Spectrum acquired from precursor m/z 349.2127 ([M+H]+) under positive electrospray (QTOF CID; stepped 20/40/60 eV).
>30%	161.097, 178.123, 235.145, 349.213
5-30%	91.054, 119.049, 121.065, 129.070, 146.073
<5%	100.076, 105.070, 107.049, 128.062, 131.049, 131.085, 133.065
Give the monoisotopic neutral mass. 348.2049
Which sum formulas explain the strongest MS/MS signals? 235.145 C13H19N2O2+; 178.123 C11H16NO+; 161.097 C11H13O+; 146.073 C10H10O+; 129.070 C10H9+; 121.065 C8H9O+; 119.049 C8H7O+; 91.054 C7H7+
Peak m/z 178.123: C11H16NO+
Determine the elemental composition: C19H28N2O4
What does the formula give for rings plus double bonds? 7
What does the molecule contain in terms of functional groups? amide; alcohol; methoxy; secondary amine; benzene ring; pyrrolidine
Suggested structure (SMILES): O1CCC(CO)(NCC(=O)N2CCCC2c2cccc(OC)c2)CC1
